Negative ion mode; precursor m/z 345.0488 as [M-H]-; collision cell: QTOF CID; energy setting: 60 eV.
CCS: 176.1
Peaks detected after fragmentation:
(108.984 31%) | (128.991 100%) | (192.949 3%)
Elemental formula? C14H16ClFN2O3S. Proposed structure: CN(C)C(CNS(=O)(=O)c1ccc(Cl)cc1F)c1ccco1.
